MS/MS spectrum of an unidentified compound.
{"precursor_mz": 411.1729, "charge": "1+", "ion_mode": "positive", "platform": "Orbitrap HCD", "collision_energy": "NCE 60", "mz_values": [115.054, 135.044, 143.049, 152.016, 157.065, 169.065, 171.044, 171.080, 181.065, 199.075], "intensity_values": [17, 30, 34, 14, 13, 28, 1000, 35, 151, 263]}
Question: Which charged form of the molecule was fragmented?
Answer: [M+H]+
Question: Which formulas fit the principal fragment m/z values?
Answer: 199.075 C13H11O2+; 181.065 C13H9O+; 171.044 C11H7O2+; 143.049 C10H7O+
Question: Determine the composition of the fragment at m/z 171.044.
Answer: C11H7O2+
Question: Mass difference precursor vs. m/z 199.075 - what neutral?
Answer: C10H16N2OS
Question: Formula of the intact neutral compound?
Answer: C23H26N2O3S
Question: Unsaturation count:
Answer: 12
Question: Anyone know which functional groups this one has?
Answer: amide, tertiary amine, benzene ring, morpholine, thiophene
Question: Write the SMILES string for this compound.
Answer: C(C)Oc1ccc2ccccc2c1C(=O)NCC(c1cccs1)N1CCOCC1
